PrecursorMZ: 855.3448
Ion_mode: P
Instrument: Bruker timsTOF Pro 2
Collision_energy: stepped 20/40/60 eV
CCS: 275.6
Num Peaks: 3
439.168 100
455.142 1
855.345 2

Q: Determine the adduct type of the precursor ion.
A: [2M+Na]+
Q: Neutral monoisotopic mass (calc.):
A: 416.1772
Q: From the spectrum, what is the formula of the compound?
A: C20H22F2N6O2
Q: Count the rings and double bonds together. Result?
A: 12
